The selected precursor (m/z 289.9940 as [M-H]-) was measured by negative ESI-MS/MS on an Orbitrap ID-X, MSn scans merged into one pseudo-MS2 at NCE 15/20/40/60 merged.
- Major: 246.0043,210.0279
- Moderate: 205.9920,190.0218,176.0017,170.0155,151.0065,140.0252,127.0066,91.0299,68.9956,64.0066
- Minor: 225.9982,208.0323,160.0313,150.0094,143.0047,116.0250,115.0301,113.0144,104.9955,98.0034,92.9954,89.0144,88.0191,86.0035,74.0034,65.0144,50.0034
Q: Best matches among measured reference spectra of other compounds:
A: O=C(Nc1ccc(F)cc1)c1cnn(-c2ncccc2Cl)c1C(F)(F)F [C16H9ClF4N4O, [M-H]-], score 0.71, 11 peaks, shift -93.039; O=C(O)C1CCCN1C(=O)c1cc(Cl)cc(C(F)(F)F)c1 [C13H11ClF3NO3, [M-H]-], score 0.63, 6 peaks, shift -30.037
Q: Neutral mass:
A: 291.0022
Q: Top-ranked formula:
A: C10H5ClF3N3O2
Q: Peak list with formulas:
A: 246.0043 C9H4ClF3N3-; 210.0279 C9H3F3N3-; 68.9956 CF3-
Q: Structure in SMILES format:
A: O=C(O)c1cnn(-c2ncccc2Cl)c1C(F)(F)F
